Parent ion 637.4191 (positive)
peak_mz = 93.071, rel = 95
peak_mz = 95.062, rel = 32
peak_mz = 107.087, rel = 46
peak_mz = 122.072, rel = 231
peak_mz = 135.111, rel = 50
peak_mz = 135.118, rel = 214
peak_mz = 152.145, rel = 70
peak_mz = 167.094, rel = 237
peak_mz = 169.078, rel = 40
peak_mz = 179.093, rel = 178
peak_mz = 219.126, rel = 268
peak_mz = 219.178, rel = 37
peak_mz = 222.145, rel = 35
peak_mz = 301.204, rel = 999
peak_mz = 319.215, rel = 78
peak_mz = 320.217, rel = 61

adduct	[2M+H]+
formula	C17H26N4O2
smiles	CNc1nc(C)cc(C(=O)N2CCCC2C2CCCCC2O)n1
name	2-{1-[6-methyl-2-(methylamino)pyrimidine-4-carbonyl]pyrrolidin-2-yl}cyclohexan-1-ol
instrument	Bruker timsTOF Pro 2
collision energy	60 eV
ccs	251.4
